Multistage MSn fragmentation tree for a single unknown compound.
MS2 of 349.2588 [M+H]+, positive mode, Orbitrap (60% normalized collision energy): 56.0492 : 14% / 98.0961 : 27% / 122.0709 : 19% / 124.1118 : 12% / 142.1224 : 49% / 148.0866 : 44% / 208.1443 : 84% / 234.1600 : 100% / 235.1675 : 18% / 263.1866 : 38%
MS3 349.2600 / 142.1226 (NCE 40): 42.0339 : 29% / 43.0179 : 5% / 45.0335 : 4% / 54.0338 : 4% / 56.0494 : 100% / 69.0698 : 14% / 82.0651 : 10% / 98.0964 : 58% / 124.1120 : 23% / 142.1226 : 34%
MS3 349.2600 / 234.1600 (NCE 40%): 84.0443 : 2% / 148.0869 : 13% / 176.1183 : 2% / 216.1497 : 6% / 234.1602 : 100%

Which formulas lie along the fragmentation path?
C19H33N4O2+, minus C11H17N3O gives C8H16NO+
C19H33N4O2+, minus C6H13NO gives C13H20N3O+
formula	C19H32N4O2
smiles	Cc1cc(N2CCC(C)(O)CC2)nc(C(C)N2CCC(C)(O)CC2)n1
